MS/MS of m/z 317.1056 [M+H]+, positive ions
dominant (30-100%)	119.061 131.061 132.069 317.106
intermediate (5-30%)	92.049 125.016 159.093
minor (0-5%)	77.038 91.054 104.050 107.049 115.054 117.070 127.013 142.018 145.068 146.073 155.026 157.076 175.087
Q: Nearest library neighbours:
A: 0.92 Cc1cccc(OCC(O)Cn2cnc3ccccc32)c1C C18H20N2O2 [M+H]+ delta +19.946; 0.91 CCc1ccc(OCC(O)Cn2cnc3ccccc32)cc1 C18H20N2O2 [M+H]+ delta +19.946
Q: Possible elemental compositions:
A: C17H17ClN2O2 (+1.5 ppm), C15H21FO2S2 (+5.1 ppm), C10H19F3N4S2 (-6.3 ppm); 61 CHNOPSFCl formulas within 10 ppm
Q: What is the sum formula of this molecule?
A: C17H17ClN2O2
Q: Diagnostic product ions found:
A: 125.016 = chlorobenzyl, 77.038 = phenyl
Q: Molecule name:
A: 1-(1H-1,3-benzodiazol-1-yl)-3-(4-chloro-3-methylphenoxy)propan-2-ol
Q: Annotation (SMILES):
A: Cc1cc(OCC(O)Cn2cnc3ccccc32)ccc1Cl
Q: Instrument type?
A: Bruker timsTOF Pro 2
Q: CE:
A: 20/40/60 eV combined
Q: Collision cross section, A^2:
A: 176.4
